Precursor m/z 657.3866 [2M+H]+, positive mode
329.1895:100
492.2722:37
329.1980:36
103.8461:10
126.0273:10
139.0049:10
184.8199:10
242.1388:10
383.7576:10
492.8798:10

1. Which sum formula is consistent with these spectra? C18H24N4O2
2. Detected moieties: urea; furan; pyrazole
3. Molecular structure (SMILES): Cn1cc(NC(=O)N2CCCCCC2c2ccco2)c(C2CC2)n1
4. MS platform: Bruker timsTOF Pro 2
5. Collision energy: 40 eV
6. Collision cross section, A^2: 251.4
